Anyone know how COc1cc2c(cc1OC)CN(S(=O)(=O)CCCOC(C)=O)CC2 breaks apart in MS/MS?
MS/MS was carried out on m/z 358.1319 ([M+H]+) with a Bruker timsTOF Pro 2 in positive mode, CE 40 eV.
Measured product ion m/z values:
m/z, I, annotation
101.060, 21, C5H9O2+
162.092, 16, C10H12NO+
164.084, 44, C10H12O2+
165.091, 60, C10H13O2+
176.072, 20, C10H10NO2+
177.080, 29, C10H11NO2+
178.086, 19, C10H12NO2+
192.102, 100, C11H14NO2+
Collision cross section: 179.8
